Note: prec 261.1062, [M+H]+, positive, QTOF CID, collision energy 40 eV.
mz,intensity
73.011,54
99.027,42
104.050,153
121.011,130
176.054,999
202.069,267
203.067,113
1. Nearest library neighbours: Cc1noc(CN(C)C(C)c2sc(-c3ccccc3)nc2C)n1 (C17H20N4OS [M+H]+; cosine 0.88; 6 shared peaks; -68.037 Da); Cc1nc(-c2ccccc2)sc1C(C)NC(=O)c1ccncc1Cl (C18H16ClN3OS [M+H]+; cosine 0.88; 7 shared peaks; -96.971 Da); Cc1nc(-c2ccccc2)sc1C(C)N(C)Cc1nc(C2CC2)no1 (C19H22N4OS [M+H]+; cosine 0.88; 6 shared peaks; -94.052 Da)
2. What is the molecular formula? C14H16N2OS
3. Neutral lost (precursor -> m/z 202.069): C2H5NO
4. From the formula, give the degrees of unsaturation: 8
5. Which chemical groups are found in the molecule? amide; benzene ring; thiazole
6. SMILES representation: CC(=O)NC(C)c1sc(-c2ccccc2)nc1C
